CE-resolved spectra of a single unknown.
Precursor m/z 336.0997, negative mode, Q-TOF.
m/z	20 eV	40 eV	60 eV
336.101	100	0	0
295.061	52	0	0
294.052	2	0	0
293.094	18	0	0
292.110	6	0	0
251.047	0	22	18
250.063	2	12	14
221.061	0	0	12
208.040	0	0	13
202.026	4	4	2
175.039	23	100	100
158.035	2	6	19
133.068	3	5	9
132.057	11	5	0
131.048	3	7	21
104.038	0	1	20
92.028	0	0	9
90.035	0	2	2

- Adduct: [M-H]-
- Key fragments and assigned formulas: 295.061 C15H9N3O4-; 250.063 C14H8N3O2-; 208.040 C13H6NO2-; 158.035 C8H4N3O-; 132.057 C7H6N3-
- Best-fit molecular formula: C18H15N3O4
- Suggested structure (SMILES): C=CCOc1ccc(C(=O)Nc2cccc(-c3noc(=O)[nH]3)c2)cc1
